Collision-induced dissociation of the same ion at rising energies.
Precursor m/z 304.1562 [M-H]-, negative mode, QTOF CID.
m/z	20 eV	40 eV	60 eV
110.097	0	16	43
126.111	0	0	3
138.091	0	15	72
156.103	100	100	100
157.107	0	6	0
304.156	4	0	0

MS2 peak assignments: 156.103 C8H14NO2-; 138.091 C8H12NO-; 110.097 C7H12N-
Assigned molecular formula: C17H23NO4
Annotated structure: C1CCCN(C(=O)Cc2ccc(OC)cc2)C1CCC(=O)O
